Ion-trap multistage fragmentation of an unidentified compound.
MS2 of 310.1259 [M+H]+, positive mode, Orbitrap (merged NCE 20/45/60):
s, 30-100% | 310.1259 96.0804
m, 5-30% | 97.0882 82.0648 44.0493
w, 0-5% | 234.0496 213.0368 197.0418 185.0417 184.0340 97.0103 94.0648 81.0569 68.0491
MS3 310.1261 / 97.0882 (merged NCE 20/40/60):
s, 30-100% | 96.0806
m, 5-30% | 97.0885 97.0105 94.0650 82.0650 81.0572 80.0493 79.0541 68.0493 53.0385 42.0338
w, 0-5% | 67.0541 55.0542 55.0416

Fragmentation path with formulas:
C19H20NOS+, minus C13H9OS gives C6H11N+
{"formula": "C19H19NOS", "class": "Organoheterocyclic compounds > Cycloheptathiophenes", "smiles": "CN1CCC(=C2c3ccccc3CC(=O)c3sccc32)CC1", "name": "ketotifen"}
